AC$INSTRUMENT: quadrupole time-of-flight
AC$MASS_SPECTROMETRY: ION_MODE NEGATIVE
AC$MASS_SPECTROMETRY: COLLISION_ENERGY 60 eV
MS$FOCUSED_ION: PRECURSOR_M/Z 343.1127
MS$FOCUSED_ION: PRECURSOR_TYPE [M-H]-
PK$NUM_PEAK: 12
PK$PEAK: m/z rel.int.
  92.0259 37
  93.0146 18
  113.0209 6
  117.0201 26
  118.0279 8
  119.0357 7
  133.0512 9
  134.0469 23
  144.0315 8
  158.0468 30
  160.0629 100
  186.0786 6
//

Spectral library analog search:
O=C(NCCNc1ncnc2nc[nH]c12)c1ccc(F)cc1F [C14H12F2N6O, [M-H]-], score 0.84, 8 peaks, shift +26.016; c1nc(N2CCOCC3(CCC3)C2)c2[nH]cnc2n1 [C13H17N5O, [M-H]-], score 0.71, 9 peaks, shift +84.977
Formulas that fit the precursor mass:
C16H14F2N6O (+0.8 ppm), C15H21FN2O4S (-1.8 ppm), C23H17FO2 (-3.7 ppm), C9H19F2N6O4P (+7.6 ppm); 82 CHNOPSFCl formulas within 10 ppm
Chemical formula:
C16H14F2N6O
Annotated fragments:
160.0629 C7H6N5-, 158.0468 C7H4N5-, 144.0315 C6H2N5-, 134.0469 C5H4N5-, 133.0512 C6H5N4-, 118.0279 C7H4NO-, 117.0201 C5HN4-, 93.0146 C6H2F-
Double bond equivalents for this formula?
12
Predicted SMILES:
O=C(c1ccc(F)cc1F)N1CCN(c2ncnc3nc[nH]c23)CC1
